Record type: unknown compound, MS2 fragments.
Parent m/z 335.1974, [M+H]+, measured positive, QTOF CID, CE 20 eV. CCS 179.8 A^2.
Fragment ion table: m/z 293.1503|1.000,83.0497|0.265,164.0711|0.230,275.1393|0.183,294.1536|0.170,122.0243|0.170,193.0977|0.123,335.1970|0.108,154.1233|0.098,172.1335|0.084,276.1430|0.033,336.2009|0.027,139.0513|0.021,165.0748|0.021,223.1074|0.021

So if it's [M+H]+, the molecule itself is 335.1974 - 1.0073 = 334.1901 Da.
Searched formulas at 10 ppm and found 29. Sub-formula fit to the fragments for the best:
C18H26N2O4 +2.6 ppm, 88%
C13H27ClN6O2 +5.2 ppm, 68%
C12H27N6O3P +5.7 ppm, 75%
We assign C18H26N2O4, which fits the MS/MS peaks best (+2.6 ppm; RDBE = 7).
Identify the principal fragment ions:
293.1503 C15H21N2O4+, loss of propene (C3H6)
275.1393 C15H19N2O3+, loss of C3H8O
193.0977 C10H13N2O2+, loss of C8H14O2
172.1335 C9H18NO2+, loss of C9H9NO2
164.0711 C9H10NO2+, loss of C9H17NO2
154.1233 C9H16NO+, loss of C9H11NO3
122.0243 C6H4NO2+, loss of C12H23NO2
83.0497 C5H7O+, loss of C13H20N2O3
Here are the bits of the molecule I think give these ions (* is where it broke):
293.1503 *Oc1ncccc1C(=O)N1CC(CC)OC2(CCOC2)C1
275.1393 *c1ncccc1C(=O)N1CC(CC)OC2(CCOC2)C1
172.1335 *N1CC(CC)OC2(CCOC2)C1
164.0711 *C(=O)c1cccnc1OC(C)C
Answer: C18H26N2O4, C(=O)(c1cccnc1OC(C)C)N1CC(CC)OC2(CCOC2)C1
